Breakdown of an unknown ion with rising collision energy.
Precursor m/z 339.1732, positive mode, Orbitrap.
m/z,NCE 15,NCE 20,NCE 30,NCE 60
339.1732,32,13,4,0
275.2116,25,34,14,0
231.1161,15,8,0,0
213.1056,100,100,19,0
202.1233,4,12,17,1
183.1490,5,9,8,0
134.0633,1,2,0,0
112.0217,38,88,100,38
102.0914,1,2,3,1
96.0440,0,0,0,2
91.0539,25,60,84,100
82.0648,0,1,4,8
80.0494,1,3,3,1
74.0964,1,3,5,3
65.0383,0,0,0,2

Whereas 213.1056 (C10H17N2OS+) is the most intense fragment under gentle conditions, 91.0539 (C7H7+) prevails under harsh ones.
Which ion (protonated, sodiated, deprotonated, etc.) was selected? [M+H]+. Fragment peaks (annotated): 231.1161 C10H19N2O2S+; 213.1056 C10H17N2OS+; 112.0217 C5H6NS+; 91.0539 C7H7+. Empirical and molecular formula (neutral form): C17H26N2O3S. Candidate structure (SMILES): CCN(CC)C(=O)C1CCN(S(=O)(=O)Cc2ccccc2)CC1.
